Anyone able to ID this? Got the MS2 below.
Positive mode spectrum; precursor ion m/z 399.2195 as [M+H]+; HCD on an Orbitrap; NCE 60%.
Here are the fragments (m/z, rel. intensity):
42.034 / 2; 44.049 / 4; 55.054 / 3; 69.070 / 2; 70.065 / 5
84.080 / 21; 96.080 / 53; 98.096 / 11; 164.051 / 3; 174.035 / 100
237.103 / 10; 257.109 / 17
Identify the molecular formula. C22H27FN4O2. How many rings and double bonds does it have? 11. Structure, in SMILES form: CN(C(=O)c1cc2cccnc2cc1F)C1CCN(CC(=O)N2CCCC2)CC1.
